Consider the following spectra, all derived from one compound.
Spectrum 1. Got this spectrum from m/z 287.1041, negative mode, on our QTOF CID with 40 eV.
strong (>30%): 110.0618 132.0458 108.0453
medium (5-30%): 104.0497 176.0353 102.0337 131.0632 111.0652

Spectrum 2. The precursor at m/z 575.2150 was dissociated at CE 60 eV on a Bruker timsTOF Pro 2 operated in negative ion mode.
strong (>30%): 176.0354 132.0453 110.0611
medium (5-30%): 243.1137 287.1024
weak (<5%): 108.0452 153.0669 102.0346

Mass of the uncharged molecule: 288.1114 from 287.1041 as [M-H]-; 288.1111 from 575.2150 as [2M-H]-.
formula	C15H16N2O4
fragments	from the [M-H]- precursor, 176.0353 C9H6NO3-; 132.0458 C8H6NO-; 110.0618 C6H8NO-; 108.0453 C6H6NO-; 104.0497 C7H6N-
name	3-{[(4-cyanooxan-4-yl)formamido]methyl}benzoic acid
smiles	N#CC1(C(=O)NCc2cccc(C(=O)O)c2)CCOCC1
